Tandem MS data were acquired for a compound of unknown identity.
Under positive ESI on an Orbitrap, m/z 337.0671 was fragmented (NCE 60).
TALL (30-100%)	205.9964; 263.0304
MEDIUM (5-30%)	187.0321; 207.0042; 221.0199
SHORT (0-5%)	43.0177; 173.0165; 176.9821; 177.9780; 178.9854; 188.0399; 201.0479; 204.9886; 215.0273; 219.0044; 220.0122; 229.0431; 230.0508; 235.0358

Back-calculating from [M+H]+, 337.0671 - 1.0073 yields a neutral mass of 336.0598 Da.
Of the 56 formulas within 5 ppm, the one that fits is C15H16N2O3S2 (-1.2 ppm, RDBE 9).
Key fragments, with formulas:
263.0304 C12H11N2OS2+, loss of C3H6O2
230.0508 C12H10N2OS+, loss of C3H7O2S
221.0199 C10H9N2S2+, loss of C5H8O3
220.0122 C10H8N2S2+, loss of C5H9O3
207.0042 C9H7N2S2+, loss of C6H10O3
205.9964 C9H6N2S2+, loss of C6H11O3
187.0321 C10H7N2S+, loss of C5H10O3S
178.9854 C8H5NS2+, loss of C7H12NO3
Annotation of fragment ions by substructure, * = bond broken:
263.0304 *C1CCc2sc3ncnc(SCC(C)=O)c3c21
221.0199 *CSc1ncnc2sc3c(c12)C(*)CC3
220.0122 *CSc1ncnc2sc3c(c12)C(*)CC3
207.0042 *Sc1ncnc2sc3c(c12)C(*)CC3
Match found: C15H16N2O3S2 / CCOC(=O)C1CCc2sc3ncnc(SCC(C)=O)c3c21
